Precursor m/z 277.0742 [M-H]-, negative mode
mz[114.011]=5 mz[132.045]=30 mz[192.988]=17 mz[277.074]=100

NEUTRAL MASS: 278.0822
FORMULA: C14H15ClN2O2
GROUPS: amide; alcohol; benzene ring; aryl chloride
SMILES: Cn1cc(Cl)cc1C(=O)Nc1ccc(CCO)cc1
INSTRUMENT: Orbitrap ID-X
COLLISION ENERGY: NCE 20
